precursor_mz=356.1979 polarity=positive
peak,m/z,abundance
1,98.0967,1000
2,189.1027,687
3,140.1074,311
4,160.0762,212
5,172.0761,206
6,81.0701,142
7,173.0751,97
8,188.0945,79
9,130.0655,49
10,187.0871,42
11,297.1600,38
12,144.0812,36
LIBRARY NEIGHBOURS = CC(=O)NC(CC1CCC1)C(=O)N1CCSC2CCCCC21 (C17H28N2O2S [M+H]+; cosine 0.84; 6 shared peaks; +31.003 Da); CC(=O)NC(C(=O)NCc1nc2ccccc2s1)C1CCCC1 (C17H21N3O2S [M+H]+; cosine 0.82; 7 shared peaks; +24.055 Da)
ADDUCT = [M+H]+
NEUTRAL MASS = 355.1896
FORMULA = C20H25N3O3
FRAGMENTS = 189.1027 C11H13N2O+, 172.0761 C11H10NO+, 160.0762 C10H10NO+, 140.1074 C8H14NO+, 98.0967 C6H12N+
SMILES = COc1cc(CNC(=O)C(NC(C)=O)C2CCCC2)c2ccccc2n1
INSTRUMENT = Bruker timsTOF Pro 2
COLLISION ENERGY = 40 eV
CCS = 187.3
